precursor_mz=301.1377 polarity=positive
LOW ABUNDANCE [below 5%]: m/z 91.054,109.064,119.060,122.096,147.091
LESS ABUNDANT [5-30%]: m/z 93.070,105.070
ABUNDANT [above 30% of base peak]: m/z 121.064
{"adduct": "[M+H]+", "neutral_mass": "300.1296", "formula": "C17H20N2OS", "diagnostic_ions": "91.054 = benzyl/tropylium", "groups": "methoxy; benzene ring", "smiles": "c1(CNC(=S)NCCc2ccccc2)ccccc1OC", "instrument": "Orbitrap ID-X", "collision_energy": "30% (normalized)"}
